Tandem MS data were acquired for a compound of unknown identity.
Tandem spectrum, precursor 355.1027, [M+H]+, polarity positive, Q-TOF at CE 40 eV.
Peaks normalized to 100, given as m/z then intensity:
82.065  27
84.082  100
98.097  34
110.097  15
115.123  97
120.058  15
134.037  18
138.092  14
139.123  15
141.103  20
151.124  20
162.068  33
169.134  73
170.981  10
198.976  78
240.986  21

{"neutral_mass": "354.0943", "precursor_ion": "C16H24BrN2O2+", "fragments": "198.976 C8H8BrO+, 115.123 C6H15N2+, 84.082 C5H10N+", "formula": "C16H23BrN2O2", "rdbe": "6", "groups": "amide; secondary amine; benzene ring; pyrrolidine; aryl bromide", "smiles": "CNCC1CCN(C(=O)CCOc2ccc(C)cc2Br)C1"}
